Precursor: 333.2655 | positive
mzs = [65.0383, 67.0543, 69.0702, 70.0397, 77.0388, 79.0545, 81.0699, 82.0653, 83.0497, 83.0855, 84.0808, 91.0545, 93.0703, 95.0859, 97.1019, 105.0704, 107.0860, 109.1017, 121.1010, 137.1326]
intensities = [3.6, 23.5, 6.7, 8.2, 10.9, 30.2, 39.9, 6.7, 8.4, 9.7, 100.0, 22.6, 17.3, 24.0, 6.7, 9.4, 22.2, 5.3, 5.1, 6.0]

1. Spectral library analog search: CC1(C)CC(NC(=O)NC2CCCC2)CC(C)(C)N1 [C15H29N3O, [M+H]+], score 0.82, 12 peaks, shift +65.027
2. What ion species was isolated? [M+H]+
3. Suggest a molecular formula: C19H32N4O
4. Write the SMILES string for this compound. CC(C)(C)C1CCC(CC(=O)N2CCC(n3cncn3)CC2)CC1
5. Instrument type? Bruker timsTOF Pro 2
6. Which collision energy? 60 eV
7. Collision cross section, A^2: 193.1
